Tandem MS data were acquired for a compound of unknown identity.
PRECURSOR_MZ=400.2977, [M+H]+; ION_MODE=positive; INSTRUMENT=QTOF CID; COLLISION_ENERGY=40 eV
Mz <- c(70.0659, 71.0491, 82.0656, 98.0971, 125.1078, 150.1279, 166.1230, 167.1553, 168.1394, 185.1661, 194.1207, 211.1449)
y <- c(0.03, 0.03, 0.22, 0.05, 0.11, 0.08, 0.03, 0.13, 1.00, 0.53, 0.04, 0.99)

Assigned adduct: [M+H]+. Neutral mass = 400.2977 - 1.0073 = 399.2904 Da.
Taking C24H37N3O2 from the 23 candidates at 10 ppm (+4.6 ppm error, RDBE 8).
Can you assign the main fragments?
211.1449 C11H19N2O2+, loss of C13H19N
194.1207 C11H16NO2+, loss of C13H22N2
185.1661 C10H21N2O+, loss of C14H17NO
168.1394 C10H18NO+, loss of C14H20N2O
167.1553 C10H19N2+, loss of C14H19NO2
150.1279 C10H16N+, loss of C14H22N2O2
125.1078 C7H13N2+, loss of C17H25NO2
98.0971 C6H12N+, loss of C18H26N2O2
82.0656 C5H8N+, loss of C19H30N2O2
Cleaved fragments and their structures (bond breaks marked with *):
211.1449 *C(=O)N1CCC(C2OCCCC2N)CC1
194.1207 *C(=O)N1CCC(C2OCCCC2*)CC1
185.1661 *N1CCC(C2OCCCC2N)CC1
82.0656 *C1CCN(*)CC1
Formula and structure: C24H37N3O2; CC1(C)CCC(CNC(=O)N2CCC(C3OCCCC3N)CC2)c2ccccc21
A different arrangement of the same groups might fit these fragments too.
